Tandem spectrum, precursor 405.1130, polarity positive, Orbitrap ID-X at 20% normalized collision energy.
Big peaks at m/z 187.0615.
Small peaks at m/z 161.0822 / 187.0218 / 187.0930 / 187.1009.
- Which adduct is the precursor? [M+H]+
- What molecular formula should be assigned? C20H16N6O2S
- Elucidated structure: Nc1c(C(=O)Nc2cccc(NC(=O)c3cccs3)c2)cnn1-c1ccccn1
